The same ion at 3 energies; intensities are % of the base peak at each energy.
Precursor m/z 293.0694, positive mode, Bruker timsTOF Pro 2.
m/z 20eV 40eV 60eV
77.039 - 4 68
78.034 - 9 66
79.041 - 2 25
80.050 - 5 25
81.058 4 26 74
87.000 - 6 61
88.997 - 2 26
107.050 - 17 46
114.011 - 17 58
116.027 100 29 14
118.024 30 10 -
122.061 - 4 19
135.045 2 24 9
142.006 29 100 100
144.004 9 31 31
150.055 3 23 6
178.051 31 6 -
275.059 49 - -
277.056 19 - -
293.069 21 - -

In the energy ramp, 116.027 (C5H7ClN+) starts as the base peak and 142.006 (C6H5ClNO+) ends as it.
{"adduct": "[M+H]+", "fragments": "275.059 C14H12ClN2O2+, 178.051 C9H8NO3+, 150.055 C8H8NO2+, 142.006 C6H5ClNO+, 135.045 C8H7O2+, 122.061 C7H8NO+, 116.027 C5H7ClN+, 114.011 C5H5ClN+", "formula": "C14H13ClN2O3", "smiles": "Cc1ccc(C(=O)O)cc1NC(=O)c1cc(Cl)cn1C"}
